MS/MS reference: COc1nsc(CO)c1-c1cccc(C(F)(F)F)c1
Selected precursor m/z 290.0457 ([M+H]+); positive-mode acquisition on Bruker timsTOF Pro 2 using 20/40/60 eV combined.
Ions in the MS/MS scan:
strong (>30%): 290.046 [C12H11F3NO2S+]
medium (5-30%): 183.008 200.999 202.006 210.030 214.007 215.015 228.064 228.994 [C10H4F3OS+] 257.012 [C11H6F3NOS+] 272.035 [C12H9F3NOS+]
Collision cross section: 160.3
